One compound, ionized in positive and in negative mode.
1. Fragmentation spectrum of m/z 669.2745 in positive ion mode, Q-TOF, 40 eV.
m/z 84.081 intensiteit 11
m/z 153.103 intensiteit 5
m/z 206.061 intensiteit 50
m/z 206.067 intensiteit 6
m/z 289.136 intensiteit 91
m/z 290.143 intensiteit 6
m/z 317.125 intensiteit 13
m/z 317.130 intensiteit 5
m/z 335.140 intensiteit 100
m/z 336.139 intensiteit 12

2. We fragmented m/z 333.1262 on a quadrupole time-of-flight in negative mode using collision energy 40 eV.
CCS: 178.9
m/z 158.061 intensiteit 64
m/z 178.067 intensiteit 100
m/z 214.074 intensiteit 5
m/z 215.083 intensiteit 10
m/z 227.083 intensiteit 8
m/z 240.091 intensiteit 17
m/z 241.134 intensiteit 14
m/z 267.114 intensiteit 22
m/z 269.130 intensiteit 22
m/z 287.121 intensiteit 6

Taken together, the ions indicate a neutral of 334.1336 from 669.2745 as [2M+H]+; 334.1335 from 333.1262 as [M-H]-.
1. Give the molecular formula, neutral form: C17H19FN2O4
2. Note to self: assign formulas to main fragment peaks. from the [M-H]- precursor, 267.114 C16H15N2O2-, 241.134 C15H17N2O-, 240.091 C14H12N2O2-, 178.067 C10H9FNO-, 158.061 C10H8NO-
3. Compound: 1-[2-fluoro-5-(2-oxopyrrolidin-1-yl)benzoyl]piperidine-2-carboxylic acid
4. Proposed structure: C1CC(=O)N(c2ccc(F)c(C(=O)N3CCCCC3C(=O)O)c2)C1
